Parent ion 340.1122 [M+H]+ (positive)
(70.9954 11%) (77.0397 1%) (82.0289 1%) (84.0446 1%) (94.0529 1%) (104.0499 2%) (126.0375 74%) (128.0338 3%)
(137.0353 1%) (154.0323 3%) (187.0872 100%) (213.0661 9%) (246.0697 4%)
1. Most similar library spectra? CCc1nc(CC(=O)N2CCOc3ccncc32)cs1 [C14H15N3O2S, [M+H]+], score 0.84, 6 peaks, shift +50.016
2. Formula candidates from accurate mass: C14H20ClF2NO4 (+0.1 ppm), C9H19FN7O2PS (+2.0 ppm), C18H17N3O2S (+2.3 ppm), C16H22NO3PS (-2.6 ppm), C12H22NO8P (-10.0 ppm); 74 CHNOPSFCl formulas within 10 ppm
3. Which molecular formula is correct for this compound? C18H17N3O2S
4. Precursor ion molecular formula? C18H18N3O2S+
5. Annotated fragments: 246.0697 C12H12N3OS+, 213.0661 C12H9N2O2+, 187.0872 C11H11N2O+, 154.0323 C7H8NOS+, 126.0375 C6H8NS+
6. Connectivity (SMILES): CCc1nc(CC(=O)Nc2cnccc2Oc2ccccc2)cs1
7. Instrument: Bruker timsTOF Pro 2
8. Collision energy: 40 eV
9. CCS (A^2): 179.8
